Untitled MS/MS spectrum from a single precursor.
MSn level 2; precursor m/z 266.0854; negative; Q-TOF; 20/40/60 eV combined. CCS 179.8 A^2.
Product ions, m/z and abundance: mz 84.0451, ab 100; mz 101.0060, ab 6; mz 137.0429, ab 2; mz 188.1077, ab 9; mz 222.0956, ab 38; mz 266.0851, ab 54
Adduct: [M-H]-
Formula: C13H17NO3S
Smiles: Cc1cc(C(C)NC(=O)C2(C(=O)O)CC2)c(C)s1
